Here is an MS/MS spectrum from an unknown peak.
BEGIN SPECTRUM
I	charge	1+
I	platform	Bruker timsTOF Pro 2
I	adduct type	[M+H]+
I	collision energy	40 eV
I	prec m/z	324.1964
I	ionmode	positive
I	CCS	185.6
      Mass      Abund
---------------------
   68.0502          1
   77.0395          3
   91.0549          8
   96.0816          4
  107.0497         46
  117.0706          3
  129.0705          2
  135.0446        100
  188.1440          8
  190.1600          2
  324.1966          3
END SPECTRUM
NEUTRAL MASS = 323.1885
DIAGNOSTIC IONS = 91.0549 = benzyl/tropylium; 77.0395 = phenyl
FORMULA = C21H25NO2
GROUPS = carboxylic acid; tertiary amine; benzene ring; piperidine
SMILES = CCC1CN(Cc2ccc(C(=O)O)cc2)CCC1c1ccccc1
